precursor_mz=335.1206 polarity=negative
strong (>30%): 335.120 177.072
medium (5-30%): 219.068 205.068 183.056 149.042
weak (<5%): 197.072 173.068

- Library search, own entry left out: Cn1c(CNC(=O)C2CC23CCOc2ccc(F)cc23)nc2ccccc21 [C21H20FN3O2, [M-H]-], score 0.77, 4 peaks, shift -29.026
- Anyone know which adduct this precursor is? [M-H]-
- Which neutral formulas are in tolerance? C20H17FN2O2 (+1.4 ppm), C17H18F2N2O3 (-2.0 ppm), C9H20ClF3N6O2 (-2.9 ppm), C10H24ClF2N4O2P (-4.4 ppm), C10H21ClN8OS (+9.3 ppm); 62 CHNOPSFCl formulas within 10 ppm
- State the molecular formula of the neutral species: C20H17FN2O2
- Major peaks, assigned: 205.068 C12H10FO2-, 197.072 C12H9N2O-, 183.056 C11H7N2O-, 177.072 C11H10FO-, 149.042 C9H6FO-
- Give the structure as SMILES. N#Cc1ccc(CNC(=O)C2CC23CCOc2ccc(F)cc23)cc1
- Which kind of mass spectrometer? Bruker timsTOF Pro 2
- Which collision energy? stepped 20/40/60 eV
- Collision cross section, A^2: 201.7
